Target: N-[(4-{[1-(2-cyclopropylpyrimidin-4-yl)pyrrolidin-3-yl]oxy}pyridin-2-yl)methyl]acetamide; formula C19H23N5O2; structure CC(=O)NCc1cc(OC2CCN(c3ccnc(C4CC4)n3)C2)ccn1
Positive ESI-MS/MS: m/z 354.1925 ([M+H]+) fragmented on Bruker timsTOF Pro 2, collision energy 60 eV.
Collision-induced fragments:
78.0343[5] C5H4N+|80.0501[9] C5H6N+|92.0497[18] C6H6N+|93.0457[7] C5H5N2+|93.0580[6] C6H7N+
94.0655[28] C6H8N+|104.0507[5] C7H6N+|108.0448[78] C6H6NO+|119.0614[99] C7H7N2+|121.0768[28] C7H9N2+
125.0720[38] C6H9N2O+|146.0714[15] C8H8N3+|148.0881[100] C8H10N3+|158.0723[4] C9H8N3+|160.0880[19] C9H10N3+
161.1074[5] C10H13N2+|171.0926[6] C11H11N2+|186.1036[4] C11H12N3+|188.1193[97] C11H14N3+
